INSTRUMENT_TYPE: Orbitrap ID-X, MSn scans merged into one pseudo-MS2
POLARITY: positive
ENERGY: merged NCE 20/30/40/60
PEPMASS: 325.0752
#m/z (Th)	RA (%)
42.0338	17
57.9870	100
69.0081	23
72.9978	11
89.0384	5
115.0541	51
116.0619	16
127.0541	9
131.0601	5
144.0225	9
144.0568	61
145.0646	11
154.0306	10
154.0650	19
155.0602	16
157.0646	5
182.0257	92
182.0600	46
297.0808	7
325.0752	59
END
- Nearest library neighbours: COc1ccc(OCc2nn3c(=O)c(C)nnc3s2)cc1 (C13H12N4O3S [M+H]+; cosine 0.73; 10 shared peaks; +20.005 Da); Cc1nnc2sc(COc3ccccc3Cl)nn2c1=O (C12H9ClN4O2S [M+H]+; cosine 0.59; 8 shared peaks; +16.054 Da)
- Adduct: [M+H]+
- What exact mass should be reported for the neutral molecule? 324.0681
- Formula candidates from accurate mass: C16H12N4O2S (-0.5 ppm), C16H9F5N2 (-2.1 ppm), C7H18ClFN4O5S (+2.7 ppm); 46 CHNOPSFCl formulas within 5 ppm
- What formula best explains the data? C16H12N4O2S
- Major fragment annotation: 297.0808 C15H13N4OS+, 182.0257 C6H6N4OS+, 154.0306 C5H6N4S+, 145.0646 C10H9O+, 144.0568 C10H8O+, 127.0541 C10H7+, 116.0619 C9H8+, 115.0541 C9H7+
- Losses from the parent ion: CO (carbon monoxide) to 297.0808
- Molecular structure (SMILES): Cc1nnc2sc(COc3ccc4ccccc4c3)nn2c1=O
